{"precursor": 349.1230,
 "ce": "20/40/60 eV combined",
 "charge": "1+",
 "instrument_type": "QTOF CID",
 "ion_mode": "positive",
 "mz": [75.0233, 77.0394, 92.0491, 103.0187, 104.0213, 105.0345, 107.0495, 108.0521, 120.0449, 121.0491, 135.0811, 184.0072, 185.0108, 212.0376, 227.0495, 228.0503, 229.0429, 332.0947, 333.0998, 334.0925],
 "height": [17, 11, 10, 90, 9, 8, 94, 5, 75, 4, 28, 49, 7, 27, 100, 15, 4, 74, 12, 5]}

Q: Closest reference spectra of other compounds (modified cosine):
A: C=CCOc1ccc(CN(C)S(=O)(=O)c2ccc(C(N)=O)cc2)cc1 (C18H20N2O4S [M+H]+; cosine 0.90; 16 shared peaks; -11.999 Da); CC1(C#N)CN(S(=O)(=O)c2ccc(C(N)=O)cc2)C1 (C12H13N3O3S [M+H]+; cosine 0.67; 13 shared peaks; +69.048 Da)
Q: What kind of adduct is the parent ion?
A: [M+H]+
Q: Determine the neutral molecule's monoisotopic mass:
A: 348.1144
Q: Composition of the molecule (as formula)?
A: C17H20N2O4S
Q: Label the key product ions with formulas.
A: 332.0947 C17H18NO4S+; 212.0376 C9H10NO3S+; 184.0072 C7H6NO3S+; 135.0811 C9H11O+; 120.0449 C7H6NO+; 107.0495 C7H7O+; 103.0187 C7H3O+; 75.0233 C6H3+
Q: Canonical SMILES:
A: CCOc1ccc(CN(C)S(=O)(=O)c2ccc(C(N)=O)cc2)cc1
